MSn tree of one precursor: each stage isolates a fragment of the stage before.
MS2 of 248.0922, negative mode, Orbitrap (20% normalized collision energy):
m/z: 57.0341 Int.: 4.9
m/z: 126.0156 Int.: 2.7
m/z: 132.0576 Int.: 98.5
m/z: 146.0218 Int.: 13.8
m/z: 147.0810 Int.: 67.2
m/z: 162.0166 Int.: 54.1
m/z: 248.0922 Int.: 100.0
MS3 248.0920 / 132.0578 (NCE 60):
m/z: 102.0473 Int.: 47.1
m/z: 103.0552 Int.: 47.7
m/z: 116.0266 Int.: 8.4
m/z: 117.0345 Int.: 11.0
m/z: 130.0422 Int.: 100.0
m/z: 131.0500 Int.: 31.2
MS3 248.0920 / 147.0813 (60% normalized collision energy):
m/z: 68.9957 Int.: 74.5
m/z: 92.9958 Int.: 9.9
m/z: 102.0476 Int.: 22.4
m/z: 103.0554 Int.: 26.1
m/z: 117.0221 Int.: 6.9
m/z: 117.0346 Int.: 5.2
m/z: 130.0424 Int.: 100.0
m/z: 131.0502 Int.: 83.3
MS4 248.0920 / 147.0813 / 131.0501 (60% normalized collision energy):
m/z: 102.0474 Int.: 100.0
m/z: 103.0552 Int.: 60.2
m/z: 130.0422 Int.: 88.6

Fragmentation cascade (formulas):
C13H14NO4-, minus C4H6NO3 gives C9H8O-
C13H14NO4-, minus C3H3NO3 gives C10H11O-, minus CH4 gives C9H7O-
Determine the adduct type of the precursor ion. [M-H]-
Predicted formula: C13H15NO4
Which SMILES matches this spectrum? COc1ccc(C2C(C(=O)O)CC(=O)N2C)cc1
